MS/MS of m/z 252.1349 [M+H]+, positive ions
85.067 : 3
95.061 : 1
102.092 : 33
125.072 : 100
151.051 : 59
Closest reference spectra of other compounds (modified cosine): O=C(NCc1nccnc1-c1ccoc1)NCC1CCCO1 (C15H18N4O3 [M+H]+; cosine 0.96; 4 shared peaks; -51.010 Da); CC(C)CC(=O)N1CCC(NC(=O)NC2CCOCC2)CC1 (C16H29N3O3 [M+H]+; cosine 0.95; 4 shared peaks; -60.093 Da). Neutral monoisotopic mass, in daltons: 251.1270. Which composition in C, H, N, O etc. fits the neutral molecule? C12H17N3O3. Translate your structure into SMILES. Cn1cccc(NC(=O)NCC2CCCO2)c1=O. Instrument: Bruker timsTOF Pro 2. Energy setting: 20 eV. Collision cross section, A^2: 152.8.
